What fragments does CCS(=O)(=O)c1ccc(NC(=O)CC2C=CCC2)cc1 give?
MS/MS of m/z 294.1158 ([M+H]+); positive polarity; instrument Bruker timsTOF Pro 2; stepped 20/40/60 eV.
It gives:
mid-size peaks at m/z 83.0860, 108.0450, 141.0009, 201.1156, 212.0383, 228.0695, 252.1060.
big peaks at m/z 294.1166.
Ion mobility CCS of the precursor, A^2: 175.2
